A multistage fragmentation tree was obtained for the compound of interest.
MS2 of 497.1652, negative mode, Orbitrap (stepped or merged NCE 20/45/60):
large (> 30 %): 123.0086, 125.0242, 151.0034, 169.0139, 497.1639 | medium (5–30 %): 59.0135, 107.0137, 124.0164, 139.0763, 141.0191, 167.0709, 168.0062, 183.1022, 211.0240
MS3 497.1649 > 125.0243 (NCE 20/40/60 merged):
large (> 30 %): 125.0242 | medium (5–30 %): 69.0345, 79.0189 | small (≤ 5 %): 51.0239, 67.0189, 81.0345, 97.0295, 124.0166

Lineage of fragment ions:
C23H29O12- -(C17H24O9)-> C6H5O3-
ADDUCT: [M-H]-
FORMULA: C23H30O12
SMILES: C1(C(C)(C)O)CC=C(C(=O)OCC2OC(Oc3c(O)cc(C(=O)O)cc3O)C(O)C(O)C2O)CC1
MAIN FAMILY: Myrtaceae
